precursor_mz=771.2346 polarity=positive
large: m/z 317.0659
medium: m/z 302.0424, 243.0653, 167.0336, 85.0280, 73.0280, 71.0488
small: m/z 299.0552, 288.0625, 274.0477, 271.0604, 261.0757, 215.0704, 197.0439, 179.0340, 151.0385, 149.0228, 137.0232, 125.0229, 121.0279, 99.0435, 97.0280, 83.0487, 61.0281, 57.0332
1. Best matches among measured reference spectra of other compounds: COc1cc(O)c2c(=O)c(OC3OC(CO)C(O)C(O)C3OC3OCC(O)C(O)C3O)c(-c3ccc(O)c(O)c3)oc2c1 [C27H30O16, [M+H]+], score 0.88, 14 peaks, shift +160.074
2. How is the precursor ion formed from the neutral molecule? [M+H]+
3. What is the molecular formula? C34H42O20
4. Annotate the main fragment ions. 317.0659 C16H13O7+, 85.0280 C4H5O2+, 71.0488 C4H7O+
5. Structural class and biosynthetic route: Shikimates and Phenylpropanoids > Flavonoids > Flavonols
6. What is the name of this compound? Xanthorhamnin
7. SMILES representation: COc1cc(O)c2c(=O)c(OC3OC(COC4OC(C)C(O)C(OC5OC(C)C(O)C(O)C5O)C4O)C(O)C(O)C3O)c(-c3ccc(O)c(O)c3)oc2c1
8. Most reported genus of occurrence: Rhamnus
9. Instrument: Orbitrap ID-X
10. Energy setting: NCE 60%
